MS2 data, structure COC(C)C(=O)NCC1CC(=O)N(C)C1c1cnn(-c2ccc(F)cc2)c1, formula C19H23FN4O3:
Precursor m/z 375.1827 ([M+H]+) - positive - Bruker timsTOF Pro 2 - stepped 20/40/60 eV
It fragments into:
375.182:44 272.120:999 260.120:291 241.077:228 229.077:62 215.098:194 213.083:363 201.083:195 200.074:109 199.068:95 198.072:66 186.069:94 185.063:52 175.067:75 174.071:38 122.040:48 111.055:67 110.061:338 94.065:36 82.065:32
